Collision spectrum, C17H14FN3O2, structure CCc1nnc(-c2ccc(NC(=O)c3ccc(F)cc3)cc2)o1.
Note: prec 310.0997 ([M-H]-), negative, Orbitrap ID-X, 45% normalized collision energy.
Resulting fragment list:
143.0243	0.06
158.0352	0.05
239.0616	1.00
253.0647	0.06
